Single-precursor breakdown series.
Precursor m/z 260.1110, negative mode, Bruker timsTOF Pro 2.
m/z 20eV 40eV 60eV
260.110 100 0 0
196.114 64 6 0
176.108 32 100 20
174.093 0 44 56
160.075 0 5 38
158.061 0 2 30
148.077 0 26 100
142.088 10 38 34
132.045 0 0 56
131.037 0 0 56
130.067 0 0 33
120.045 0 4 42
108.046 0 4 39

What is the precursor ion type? [M-H]-
Annotate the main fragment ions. 196.114 C11H15FNO-, 176.108 C11H14NO-, 160.075 C10H10NO-, 142.088 C7H12NO2-, 132.045 C8H6NO-, 120.045 C7H6NO-
Elemental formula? C12H17F2NO3
Top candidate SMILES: CC1CCCN(C(=O)C2CC(F)(F)C2)C1C(=O)O
